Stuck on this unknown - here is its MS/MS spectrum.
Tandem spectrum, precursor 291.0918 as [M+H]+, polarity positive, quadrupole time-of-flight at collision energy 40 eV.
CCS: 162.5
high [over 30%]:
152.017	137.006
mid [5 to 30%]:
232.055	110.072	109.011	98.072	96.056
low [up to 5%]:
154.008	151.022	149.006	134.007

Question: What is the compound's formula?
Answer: C13H14N4O2S
Question: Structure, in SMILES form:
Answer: C(=O)(Nc1ccn(C)n1)c1ccccc1SCC(N)=O
